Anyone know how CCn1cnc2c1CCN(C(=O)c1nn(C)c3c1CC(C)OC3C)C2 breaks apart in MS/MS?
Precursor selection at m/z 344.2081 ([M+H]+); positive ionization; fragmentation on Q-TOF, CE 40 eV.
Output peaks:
abundant (above 30% of base peak): 193.098 [C10H13N2O2+],149.072 [C8H9N2O+],135.092 [C8H11N2+]. less abundant (5-30%): 344.208 [C18H26N5O2+],123.092 [C7H11N2+],107.061 [C6H7N2+],80.050 [C5H6N+]. low abundance (below 5%): 300.181 [C16H22N5O+],178.098 [C9H12N3O+],108.081 [C7H10N+],95.061 [C5H7N2+].
